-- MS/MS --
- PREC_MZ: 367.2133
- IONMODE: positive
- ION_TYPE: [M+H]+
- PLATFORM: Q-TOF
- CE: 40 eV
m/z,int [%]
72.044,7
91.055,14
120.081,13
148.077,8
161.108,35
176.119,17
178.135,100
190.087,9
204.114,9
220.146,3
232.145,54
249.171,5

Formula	C21H26N4O2
Smiles	Cc1ccnc(C2CCN(C(=O)CCNC(=O)Cc3ccccc3)CC2)n1
Name	N-{3-[4-(4-methylpyrimidin-2-yl)piperidin-1-yl]-3-oxopropyl}-2-phenylacetamide
